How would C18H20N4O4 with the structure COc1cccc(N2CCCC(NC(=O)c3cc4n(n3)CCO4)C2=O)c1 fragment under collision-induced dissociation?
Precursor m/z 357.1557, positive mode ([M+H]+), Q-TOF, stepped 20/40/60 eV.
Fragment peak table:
107.050:3 133.089:6 134.060:4 136.076:13 137.035:38 161.084:10 174.092:3 176.107:100 204.102:7 339.146:24 357.156:54
